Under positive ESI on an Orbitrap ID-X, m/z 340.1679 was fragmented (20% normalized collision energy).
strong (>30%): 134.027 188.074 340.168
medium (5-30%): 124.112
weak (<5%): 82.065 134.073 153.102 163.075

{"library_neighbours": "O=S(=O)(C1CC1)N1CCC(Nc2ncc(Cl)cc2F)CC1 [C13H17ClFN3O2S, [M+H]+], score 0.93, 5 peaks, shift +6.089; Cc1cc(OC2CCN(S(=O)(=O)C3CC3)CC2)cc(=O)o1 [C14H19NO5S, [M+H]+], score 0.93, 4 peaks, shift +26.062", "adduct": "[M+H]+", "candidate_formulas": "C10H26N7O2PS (0.0 ppm), C16H25N3O3S (-3.1 ppm), C16H22F5NO (-4.5 ppm); 22 CHNOPSFCl formulas within 5 ppm", "formula": "C16H25N3O3S", "fragments": "188.074 C8H14NO2S+, 153.102 C8H13N2O+, 134.027 C4H8NO2S+", "smiles": "CC(C)(C)c1ccc(OCC2CCN(S(=O)(=O)C3CC3)C2)nn1"}
